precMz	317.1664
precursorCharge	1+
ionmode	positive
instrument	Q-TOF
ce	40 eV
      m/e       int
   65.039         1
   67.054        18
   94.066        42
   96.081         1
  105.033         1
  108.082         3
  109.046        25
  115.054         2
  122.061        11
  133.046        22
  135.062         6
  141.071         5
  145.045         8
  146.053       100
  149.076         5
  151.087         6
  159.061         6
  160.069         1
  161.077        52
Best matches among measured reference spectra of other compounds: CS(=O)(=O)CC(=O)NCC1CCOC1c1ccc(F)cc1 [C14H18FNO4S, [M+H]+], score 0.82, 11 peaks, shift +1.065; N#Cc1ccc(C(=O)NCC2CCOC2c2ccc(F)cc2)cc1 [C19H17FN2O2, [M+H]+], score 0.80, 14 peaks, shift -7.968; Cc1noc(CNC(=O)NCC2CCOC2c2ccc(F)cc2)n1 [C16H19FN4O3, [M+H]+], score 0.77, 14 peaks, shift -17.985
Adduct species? [M+H]+
Neutral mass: 316.1587
Possible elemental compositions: C18H21FN2O2 (+1.3 ppm), C21H20N2O (+4.9 ppm), C11H26F2N4S2 (+7.7 ppm); 34 CHNOPSFCl formulas within 10 ppm
Formula: C18H21FN2O2
Molecular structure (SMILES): N#CC1(C(=O)NCC2CCOC2c2ccc(F)cc2)CCCC1
Q: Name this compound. 1-cyano-N-{[(2R,3S)-2-(4-fluorophenyl)oxolan-3-yl]methyl}cyclopentane-1-carboxamide
